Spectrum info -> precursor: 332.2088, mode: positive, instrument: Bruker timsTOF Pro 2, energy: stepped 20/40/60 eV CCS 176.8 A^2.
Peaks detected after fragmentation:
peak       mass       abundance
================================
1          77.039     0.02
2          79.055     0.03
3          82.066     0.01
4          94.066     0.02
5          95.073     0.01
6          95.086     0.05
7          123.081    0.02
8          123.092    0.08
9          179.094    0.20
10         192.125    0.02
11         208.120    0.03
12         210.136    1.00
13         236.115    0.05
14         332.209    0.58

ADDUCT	[M+H]+
FORMULA	C17H25N5O2
GROUPS	amide; piperidine
SMILES	CNC(=O)c1nc(C2CCN(C(=O)C3CC3C3CCC3)CC2)n[nH]1
